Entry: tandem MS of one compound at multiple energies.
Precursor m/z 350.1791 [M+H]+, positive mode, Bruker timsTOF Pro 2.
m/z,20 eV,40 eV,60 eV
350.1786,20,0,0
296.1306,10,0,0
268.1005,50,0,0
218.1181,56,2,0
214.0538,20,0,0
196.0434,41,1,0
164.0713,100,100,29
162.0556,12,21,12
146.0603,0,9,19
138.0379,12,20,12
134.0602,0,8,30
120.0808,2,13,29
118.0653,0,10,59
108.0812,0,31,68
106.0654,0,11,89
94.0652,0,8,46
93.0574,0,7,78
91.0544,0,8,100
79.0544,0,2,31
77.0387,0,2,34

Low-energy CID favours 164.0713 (C9H10NO2+), whereas high-energy CID favours 91.0544 (C7H7+).
Formula	C19H27NO3S
Smiles	O=C(COCC1CC1)Nc1cccc(CS(=O)C2CCCCC2)c1
